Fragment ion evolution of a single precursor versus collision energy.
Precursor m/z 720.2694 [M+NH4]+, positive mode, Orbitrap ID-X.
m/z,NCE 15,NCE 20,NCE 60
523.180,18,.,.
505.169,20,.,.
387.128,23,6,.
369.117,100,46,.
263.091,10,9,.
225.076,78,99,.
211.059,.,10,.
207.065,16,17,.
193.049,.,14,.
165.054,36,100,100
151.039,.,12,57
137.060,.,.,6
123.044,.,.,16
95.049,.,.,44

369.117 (C17H21O9+) rules the low-energy spectrum, and 165.054 (C9H9O3+) rules the high-energy one.
1. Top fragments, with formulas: 523.180 C25H31O12+; 505.169 C25H29O11+; 387.128 C17H23O10+; 369.117 C17H21O9+; 225.076 C11H13O5+; 207.065 C11H11O4+; 193.049 C10H9O4+; 165.054 C9H9O3+
2. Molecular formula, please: C31H42O18
3. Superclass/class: Lipids and lipid-like molecules > Saccharolipids
4. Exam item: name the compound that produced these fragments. Neonuezhenide
5. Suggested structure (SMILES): CC=C1C(OC2OC(CO)C(O)C(O)C2O)OC=C(C(=O)OC)C1CC(=O)OCC1OC(OCCc2ccc(O)c(O)c2)C(O)C(O)C1O
